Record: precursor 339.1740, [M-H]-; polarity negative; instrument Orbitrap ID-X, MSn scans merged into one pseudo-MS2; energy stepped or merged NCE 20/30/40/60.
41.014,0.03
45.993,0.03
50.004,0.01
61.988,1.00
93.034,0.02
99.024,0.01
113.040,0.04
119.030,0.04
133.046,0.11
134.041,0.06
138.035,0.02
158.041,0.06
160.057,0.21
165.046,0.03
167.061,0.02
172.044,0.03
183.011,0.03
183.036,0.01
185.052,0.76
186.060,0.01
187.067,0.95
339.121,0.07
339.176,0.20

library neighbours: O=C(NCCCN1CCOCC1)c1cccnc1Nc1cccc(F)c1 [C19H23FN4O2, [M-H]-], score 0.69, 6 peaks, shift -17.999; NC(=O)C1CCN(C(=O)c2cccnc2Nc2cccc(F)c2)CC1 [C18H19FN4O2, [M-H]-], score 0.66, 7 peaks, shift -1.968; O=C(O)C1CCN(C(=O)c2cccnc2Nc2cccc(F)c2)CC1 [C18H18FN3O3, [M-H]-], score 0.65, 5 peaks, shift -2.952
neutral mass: 340.1812
formula: C18H21FN6
fragments: 187.067 C11H8FN2-; 185.052 C11H6FN2-; 160.057 C10H7FN-; 158.041 C10H5FN-; 134.041 C8H5FN-; 133.046 C9H6F-; 119.030 C8H4F-
smiles: CCn1nc(C)c(CN2CCc3[nH]cnc3C2c2ccc(F)cc2)n1
